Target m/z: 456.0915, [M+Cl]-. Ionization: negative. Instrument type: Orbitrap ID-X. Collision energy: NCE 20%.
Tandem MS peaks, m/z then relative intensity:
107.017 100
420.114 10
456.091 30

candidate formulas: C12H28ClN5O5S2 (+0.1 ppm), C10H21F6N5O4S (+0.6 ppm), C20H24ClN3O3S (-1.4 ppm), C12H26Cl2FN7O2S (-2.1 ppm); 95 CHNOPSFCl formulas within 5 ppm
formula: C20H24ClN3O3S
fragments: 420.114 C20H23ClN3O3S-; 107.017 C3H7O2S-
smiles: CCCS(=O)(=O)N1CCCc2cc(NC(=O)NCc3ccc(Cl)cc3)ccc21
